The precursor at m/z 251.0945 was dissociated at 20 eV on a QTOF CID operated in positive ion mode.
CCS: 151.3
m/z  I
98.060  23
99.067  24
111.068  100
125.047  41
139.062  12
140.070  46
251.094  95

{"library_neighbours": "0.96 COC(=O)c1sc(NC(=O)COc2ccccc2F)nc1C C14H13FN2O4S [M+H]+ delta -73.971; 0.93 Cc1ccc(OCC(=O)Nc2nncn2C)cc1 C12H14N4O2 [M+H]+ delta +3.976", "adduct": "[M+H]+", "formula": "C11H11FN4O2", "groups": "amide, benzene ring, aryl fluoride", "smiles": "Cn1cnnc1NC(=O)COc1ccccc1F"}
